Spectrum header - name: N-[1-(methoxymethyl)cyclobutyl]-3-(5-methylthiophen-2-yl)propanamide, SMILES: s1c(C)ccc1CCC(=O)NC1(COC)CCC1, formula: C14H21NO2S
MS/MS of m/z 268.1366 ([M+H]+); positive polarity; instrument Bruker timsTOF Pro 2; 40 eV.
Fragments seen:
(67.055,11%)
(77.039,4%)
(84.082,21%)
(99.081,7%)
(111.027,100%)
(116.108,2%)
